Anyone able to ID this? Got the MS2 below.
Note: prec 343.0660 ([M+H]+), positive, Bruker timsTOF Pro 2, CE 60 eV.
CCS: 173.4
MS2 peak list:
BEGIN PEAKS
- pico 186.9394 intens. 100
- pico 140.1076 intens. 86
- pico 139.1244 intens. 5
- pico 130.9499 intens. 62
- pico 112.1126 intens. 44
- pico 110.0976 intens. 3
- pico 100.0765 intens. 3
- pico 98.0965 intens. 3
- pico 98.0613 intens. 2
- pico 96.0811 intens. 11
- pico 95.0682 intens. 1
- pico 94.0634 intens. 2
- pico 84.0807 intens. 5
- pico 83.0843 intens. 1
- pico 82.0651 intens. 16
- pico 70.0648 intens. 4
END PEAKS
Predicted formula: C14H19BrN2O3
Molecular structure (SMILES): CC(CNC(=O)c1cc(C)c(Br)o1)N1CCCCC1=O
